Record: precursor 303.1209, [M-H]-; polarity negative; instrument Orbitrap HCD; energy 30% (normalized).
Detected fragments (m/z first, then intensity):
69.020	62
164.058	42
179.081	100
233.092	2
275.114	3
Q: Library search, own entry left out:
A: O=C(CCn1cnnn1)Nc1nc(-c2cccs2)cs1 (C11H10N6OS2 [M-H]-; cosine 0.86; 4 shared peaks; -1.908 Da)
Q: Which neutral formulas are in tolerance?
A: C13H16N6O3 (-0.7 ppm), C21H20S (-1.3 ppm), C9H20F3N4O2P (+1.9 ppm), C12H20N2O7 (+3.7 ppm), C8H19F3N6OS (-3.7 ppm); 18 CHNOPSFCl formulas within 5 ppm
Q: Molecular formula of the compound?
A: C13H16N6O3
Q: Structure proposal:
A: c1cc(NC(C)=O)cc(NC(=O)CCn2cnnn2)c1OC
